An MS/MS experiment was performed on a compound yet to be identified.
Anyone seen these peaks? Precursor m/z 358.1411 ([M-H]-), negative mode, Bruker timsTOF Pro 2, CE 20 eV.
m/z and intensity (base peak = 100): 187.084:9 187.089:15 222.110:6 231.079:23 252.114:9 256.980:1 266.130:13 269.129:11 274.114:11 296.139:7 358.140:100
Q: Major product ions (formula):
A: 269.129 C16H17N2O2-; 266.130 C16H16N3O-; 187.089 C11H11N2O-
Q: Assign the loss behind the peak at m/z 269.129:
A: C2H3NO3
Q: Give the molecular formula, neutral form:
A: C18H21N3O5
Q: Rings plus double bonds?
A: 10
Q: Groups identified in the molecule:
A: carboxylic acid, amide, benzene ring, morpholine
Q: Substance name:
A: 2-(4-{2-[3-(propan-2-yl)-1,2,4-oxadiazol-5-yl]benzoyl}morpholin-2-yl)acetic acid
Q: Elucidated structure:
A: CC(C)c1noc(-c2ccccc2C(=O)N2CCOC(CC(=O)O)C2)n1
